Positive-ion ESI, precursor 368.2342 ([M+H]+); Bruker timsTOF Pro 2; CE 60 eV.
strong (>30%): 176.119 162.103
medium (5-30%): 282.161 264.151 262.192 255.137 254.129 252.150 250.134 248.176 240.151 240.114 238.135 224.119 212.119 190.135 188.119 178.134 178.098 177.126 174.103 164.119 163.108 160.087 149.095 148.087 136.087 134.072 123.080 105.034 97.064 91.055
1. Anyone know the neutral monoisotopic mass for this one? 367.2260
2. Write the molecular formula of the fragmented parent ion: C22H30N3O2+
3. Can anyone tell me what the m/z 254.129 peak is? C15H16N3O+
4. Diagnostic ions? 91.055 = benzyl/tropylium
5. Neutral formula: C22H29N3O2
6. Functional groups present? benzene ring
7. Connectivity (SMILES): c1ccc(C2OCCC2c2nnc3n2CCCCC3C2CCOCC2)cc1
